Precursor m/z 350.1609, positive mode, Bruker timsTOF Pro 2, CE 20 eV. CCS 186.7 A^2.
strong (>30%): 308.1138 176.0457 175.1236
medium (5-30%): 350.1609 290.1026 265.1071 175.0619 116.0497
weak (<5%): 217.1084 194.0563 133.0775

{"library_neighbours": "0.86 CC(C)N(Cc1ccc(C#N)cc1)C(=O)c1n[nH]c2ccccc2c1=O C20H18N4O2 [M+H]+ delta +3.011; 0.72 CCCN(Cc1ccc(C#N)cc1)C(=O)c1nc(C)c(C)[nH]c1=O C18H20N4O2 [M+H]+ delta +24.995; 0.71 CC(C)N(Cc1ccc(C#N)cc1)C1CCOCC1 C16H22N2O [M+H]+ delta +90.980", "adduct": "[M+H]+", "formula": "C19H19N5O2", "precursor_ion": "C19H20N5O2+", "fragments": "308.1138 C16H14N5O2+; 290.1026 C16H12N5O+; 265.1071 C15H13N4O+; 217.1084 C11H13N4O+; 176.0457 C8H6N3O2+; 175.1236 C11H15N2+; 175.0619 C8H7N4O+; 116.0497 C8H6N+", "neutral_losses": "C3H6 (propene) to 308.1138", "smiles": "CC(C)N(Cc1ccc(C#N)cc1)C(=O)c1cnc2c(cnn2C)c1O"}
